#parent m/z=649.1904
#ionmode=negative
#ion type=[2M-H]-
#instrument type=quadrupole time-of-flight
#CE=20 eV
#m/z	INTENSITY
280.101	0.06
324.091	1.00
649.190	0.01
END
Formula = C15H19NO5S
Fragments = 324.091 C15H18NO5S-; 280.101 C14H18NO3S-
Name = 2-[4-(2,3-dihydro-1H-indene-5-sulfonyl)morpholin-3-yl]acetic acid
Smiles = O=C(O)CC1COCCN1S(=O)(=O)c1ccc2c(c1)CCC2
